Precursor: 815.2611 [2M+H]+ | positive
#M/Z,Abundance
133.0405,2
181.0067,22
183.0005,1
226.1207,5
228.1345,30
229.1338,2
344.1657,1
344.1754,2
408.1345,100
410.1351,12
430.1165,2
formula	C17H21N5O5S
fragments	228.1345 C10H18N3O3+; 181.0067 C7H5N2O2S+
smiles	O=C(C(=O)N1CCN(S(=O)(=O)c2c[nH]c3ncccc23)CC1)N1CCOCC1
instrument	Bruker timsTOF Pro 2
collision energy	20/40/60 eV combined
ccs	277.6
